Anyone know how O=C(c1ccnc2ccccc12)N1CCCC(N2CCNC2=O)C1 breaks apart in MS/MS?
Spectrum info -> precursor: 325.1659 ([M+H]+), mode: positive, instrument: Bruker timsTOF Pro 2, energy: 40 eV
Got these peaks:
'84.081','0.02' = C5H10N+ / '101.038','0.04' / '128.050','0.88' = C9H6N+ / '130.065','0.10' = C9H8N+ / '156.045','1.00' = C10H6NO+ / '239.118','0.07' = C15H15N2O+ / '325.164','0.04' = C18H21N4O2+
